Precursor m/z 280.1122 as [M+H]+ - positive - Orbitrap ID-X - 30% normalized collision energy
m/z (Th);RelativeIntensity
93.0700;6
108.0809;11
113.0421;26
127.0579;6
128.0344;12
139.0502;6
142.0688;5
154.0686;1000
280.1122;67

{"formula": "C13H17N3O2S", "smiles": "o1cnc(C(=O)NCc2nc(C(C)(C)C)cs2)c1C"}
